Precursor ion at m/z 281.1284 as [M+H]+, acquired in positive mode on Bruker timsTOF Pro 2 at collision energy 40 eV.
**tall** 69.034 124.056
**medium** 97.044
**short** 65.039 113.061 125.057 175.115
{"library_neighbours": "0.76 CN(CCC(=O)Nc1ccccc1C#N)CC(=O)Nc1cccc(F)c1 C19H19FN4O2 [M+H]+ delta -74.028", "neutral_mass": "280.1223", "candidate_formulas": "C9H18ClFN6O (-1.2 ppm), C9H20N4O4S (+2.1 ppm), C14H17FN2O3 (-4.3 ppm), C12H16F4N2O (+4.5 ppm), C15H21O3P (-6.1 ppm); 24 CHNOPSFCl formulas within 10 ppm", "formula": "C14H17FN2O3", "smiles": "CC1OCCC1C(=O)NC(C(N)=O)c1ccc(F)cc1"}
